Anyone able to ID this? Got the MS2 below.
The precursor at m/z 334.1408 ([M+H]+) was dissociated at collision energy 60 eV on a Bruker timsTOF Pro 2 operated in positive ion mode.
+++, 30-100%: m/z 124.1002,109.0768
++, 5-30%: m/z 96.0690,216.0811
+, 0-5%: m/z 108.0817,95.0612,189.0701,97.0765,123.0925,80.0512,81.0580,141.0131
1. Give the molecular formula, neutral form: C14H21F2N3O2S
2. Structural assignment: C12CN(S(=O)(=O)c3c(C)nn(CC)c3C)CCC1(C)C2(F)F
